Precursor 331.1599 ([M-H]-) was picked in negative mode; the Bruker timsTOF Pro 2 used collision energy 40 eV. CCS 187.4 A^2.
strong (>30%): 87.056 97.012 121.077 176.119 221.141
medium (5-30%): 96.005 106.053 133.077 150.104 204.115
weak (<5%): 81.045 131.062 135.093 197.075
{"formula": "C17H24N4OS", "smiles": "CC(C(=O)NCCc1cccs1)N1CCCC(c2ccn[nH]2)C1"}
